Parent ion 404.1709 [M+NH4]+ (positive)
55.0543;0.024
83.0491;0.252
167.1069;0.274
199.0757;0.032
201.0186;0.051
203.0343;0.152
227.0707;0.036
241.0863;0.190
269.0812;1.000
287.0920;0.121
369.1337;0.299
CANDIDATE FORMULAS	C12H16F2N10O3 (-1.1 ppm), C21H22O7 (+1.4 ppm), C22H23FO3S (+4.9 ppm); 63 CHNOPSFCl formulas within 5 ppm
FORMULA	C21H22O7
FRAGMENTS	369.1337 C21H21O6+, 287.0920 C16H15O5+, 269.0812 C16H13O4+, 241.0863 C15H13O3+, 203.0343 C11H7O4+, 201.0186 C11H5O4+, 167.1069 C10H15O2+, 83.0491 C5H7O+
RDBE	11
CLASS	Coumarins and derivatives / Furanocoumarins
SMILES	CC=C(C)C(=O)OC(C)(C)C(O)COc1c2occc2cc2ccc(=O)oc12
INSTRUMENT	Orbitrap ID-X
COLLISION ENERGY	NCE 20%
